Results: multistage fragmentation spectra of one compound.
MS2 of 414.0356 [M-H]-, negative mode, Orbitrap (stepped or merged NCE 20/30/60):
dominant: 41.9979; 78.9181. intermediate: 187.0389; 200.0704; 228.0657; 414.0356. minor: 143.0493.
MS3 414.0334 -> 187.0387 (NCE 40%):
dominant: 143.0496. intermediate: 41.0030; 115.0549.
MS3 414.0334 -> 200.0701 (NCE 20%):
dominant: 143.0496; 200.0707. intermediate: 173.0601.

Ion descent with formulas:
C20H17BrNO4- -(C8H7BrO2)-> C12H10NO2-
Identify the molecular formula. C20H18BrNO4. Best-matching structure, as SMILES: COc1ccc(Br)c(C(=O)NCC(O)c2ccc(-c3ccco3)cc2)c1.
